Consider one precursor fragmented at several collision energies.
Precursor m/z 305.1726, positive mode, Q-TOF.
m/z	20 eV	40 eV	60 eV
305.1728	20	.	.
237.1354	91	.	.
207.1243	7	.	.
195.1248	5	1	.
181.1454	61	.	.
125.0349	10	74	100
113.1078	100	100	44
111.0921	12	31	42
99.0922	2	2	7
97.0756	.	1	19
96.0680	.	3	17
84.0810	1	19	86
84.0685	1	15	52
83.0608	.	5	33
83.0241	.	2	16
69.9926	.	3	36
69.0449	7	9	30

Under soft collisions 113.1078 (C6H13N2+) leads; under hard collisions 125.0349 (C5H5N2O2+) leads.
Q: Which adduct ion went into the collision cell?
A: [M+H]+
Q: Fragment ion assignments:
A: 237.1354 C11H17N4O2+; 181.1454 C9H17N4+; 125.0349 C5H5N2O2+; 113.1078 C6H13N2+; 111.0921 C6H11N2+; 97.0756 C5H9N2+; 96.0680 C5H8N2+; 84.0810 C5H10N+
Q: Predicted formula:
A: C14H20N6O2
Q: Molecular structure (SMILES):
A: CCN1CCN(C(=O)Nc2cc(C)on2)CC1c1ncc[nH]1
